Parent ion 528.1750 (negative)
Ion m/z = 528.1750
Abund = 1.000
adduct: [M-H]-
candidate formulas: C21H27F3N7O4P (+1.6 ppm), C23H38Cl2FNO5S (-1.7 ppm), C28H22F3N7O (-2.9 ppm); 211 CHNOPSFCl formulas within 5 ppm
formula: C28H22F3N7O
instrument: Orbitrap ID-X
collision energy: 20% (normalized)
